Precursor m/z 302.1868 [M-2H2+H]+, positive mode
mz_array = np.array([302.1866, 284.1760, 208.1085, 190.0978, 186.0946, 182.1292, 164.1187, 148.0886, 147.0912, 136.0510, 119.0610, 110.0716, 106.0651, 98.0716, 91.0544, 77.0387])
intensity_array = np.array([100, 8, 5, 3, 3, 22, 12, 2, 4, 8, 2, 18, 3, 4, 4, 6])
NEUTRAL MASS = 305.2103
FORMULA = C17H27N3O2
FRAGMENTS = 182.1292 C9H16N3O+, 164.1187 C9H14N3+, 147.0912 C9H11N2+, 91.0544 C7H7+, 77.0387 C6H5+
DIAGNOSTIC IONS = 91.0544 = benzyl/tropylium; 77.0387 = phenyl
SMILES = CC(NC(=O)CCN1CCN(CCO)CC1)c1ccccc1
INSTRUMENT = Bruker timsTOF Pro 2
COLLISION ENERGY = stepped 20/40/60 eV
CCS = 175.1
